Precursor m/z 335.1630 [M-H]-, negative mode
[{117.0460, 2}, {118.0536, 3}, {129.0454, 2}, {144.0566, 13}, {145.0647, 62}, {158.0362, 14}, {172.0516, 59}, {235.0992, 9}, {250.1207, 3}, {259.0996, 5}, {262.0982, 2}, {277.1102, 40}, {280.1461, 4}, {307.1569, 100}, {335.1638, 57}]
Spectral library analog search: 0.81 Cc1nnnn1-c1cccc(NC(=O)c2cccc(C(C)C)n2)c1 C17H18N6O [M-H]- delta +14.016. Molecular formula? C18H20N6O. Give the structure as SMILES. CCN(C)c1ccc(C(=O)Nc2cc(-n3cnnn3)ccc2C)cc1. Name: 4-[ethyl(methyl)amino]-N-[2-methyl-5-(1H-1,2,3,4-tetrazol-1-yl)phenyl]benzamide. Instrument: Bruker timsTOF Pro 2. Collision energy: stepped 20/40/60 eV. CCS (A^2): 190.0.
